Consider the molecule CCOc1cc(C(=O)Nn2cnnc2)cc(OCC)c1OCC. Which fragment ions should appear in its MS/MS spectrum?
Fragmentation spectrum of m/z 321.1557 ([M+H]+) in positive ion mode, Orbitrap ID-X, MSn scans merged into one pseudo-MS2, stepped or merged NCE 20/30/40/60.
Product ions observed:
**over 30%** 68.0130 70.0397 111.0300 122.0236 140.0341 150.0185
**5 to 30%** 53.0021 321.1573
